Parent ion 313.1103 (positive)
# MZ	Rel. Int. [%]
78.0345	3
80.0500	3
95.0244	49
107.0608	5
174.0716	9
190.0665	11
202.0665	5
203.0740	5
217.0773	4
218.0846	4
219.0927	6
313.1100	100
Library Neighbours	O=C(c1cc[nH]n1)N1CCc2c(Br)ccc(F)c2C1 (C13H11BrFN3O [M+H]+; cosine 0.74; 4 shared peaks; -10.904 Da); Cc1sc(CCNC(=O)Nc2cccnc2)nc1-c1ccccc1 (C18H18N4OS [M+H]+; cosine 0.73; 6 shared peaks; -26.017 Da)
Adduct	[M+H]+
Neutral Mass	312.1023
Formula	C16H13FN4O2
Fragments	219.0927 C12H12FN2O+; 218.0846 C12H11FN2O+; 217.0773 C12H10FN2O+; 202.0665 C12H9FNO+; 190.0665 C11H9FNO+; 174.0716 C11H9FN+; 107.0608 C6H7N2+; 95.0244 C4H3N2O+
Rdbe	12
Smiles	O=C(NCc1ccnc(Oc2ccc(F)cc2)c1)c1cn[nH]c1
Instrument	Bruker timsTOF Pro 2
Collision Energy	20/40/60 eV combined
Ccs	173.3
